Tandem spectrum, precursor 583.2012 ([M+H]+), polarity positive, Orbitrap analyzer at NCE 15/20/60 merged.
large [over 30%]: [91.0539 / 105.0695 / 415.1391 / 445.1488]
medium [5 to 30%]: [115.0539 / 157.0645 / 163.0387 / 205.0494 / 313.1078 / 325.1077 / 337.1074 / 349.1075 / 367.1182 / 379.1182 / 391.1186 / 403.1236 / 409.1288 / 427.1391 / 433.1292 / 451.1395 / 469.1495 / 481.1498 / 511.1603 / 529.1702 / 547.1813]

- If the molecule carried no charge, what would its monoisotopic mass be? 582.1949
- Peak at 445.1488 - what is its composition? C23H25O9+
- Peaks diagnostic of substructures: 91.0539 = benzyl/tropylium
- Formula: C27H34O14
- How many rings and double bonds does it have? 11
- Functional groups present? ketone, phenol, alcohol, benzene ring
- Top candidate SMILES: O=C(CCc1ccccc1)c1c(O)c(C2OC(CO)C(O)C(O)C2O)c(O)c(C2OC(CO)C(O)C(O)C2O)c1O
